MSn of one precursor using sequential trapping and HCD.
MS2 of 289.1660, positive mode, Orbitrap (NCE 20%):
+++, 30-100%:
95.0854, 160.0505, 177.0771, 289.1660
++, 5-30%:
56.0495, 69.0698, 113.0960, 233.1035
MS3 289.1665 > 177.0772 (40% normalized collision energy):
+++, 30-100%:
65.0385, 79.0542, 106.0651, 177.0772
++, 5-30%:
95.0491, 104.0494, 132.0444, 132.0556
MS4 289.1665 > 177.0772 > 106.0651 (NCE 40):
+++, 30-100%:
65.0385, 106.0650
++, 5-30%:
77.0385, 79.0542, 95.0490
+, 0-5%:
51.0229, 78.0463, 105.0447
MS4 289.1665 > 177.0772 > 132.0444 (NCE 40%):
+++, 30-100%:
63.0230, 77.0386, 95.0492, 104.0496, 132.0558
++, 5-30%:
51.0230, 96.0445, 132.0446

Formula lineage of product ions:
C15H21N4O2+ -(C7H12O)-> C8H9N4O+ -(CHN3O)-> C7H8N+
C15H21N4O2+ -(C7H12O)-> C8H9N4O+ -(H3N3)-> C8H6NO+
How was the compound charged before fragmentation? [M+H]+. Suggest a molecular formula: C15H20N4O2. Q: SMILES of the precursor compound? C1C(NC(=O)c2ccc3c(c2)nnn3C)CCOC1(C)C.
